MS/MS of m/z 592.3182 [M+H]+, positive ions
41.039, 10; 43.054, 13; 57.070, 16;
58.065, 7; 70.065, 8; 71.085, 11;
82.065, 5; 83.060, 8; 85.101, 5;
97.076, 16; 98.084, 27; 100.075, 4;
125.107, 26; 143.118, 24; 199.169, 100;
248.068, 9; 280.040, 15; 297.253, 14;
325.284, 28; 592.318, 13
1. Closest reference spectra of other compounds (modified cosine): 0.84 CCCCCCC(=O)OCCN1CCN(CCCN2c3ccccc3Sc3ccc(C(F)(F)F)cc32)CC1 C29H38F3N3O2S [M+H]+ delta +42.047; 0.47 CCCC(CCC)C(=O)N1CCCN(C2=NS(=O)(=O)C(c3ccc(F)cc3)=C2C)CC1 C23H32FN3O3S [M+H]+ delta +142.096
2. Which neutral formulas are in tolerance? C32H44F3N3O2S (+0.5 ppm), C26H46FN5O7S (+1.2 ppm), C33H45F3NO3P (+3.4 ppm), C32H42ClN7O2 (+3.5 ppm); 162 CHNOPSFCl formulas within 5 ppm
3. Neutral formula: C32H44F3N3O2S
4. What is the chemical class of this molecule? Organoheterocyclic compounds > Benzothiazines > Phenothiazines
5. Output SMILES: CCCCCCCCCC(=O)OCCN1CCN(CCCN2c3ccccc3Sc3ccc(C(F)(F)F)cc32)CC1
6. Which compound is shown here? Fluphenazine decanoate
7. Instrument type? Orbitrap ID-X, MSn scans merged into one pseudo-MS2
8. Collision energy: NCE 20/40/45/60 merged
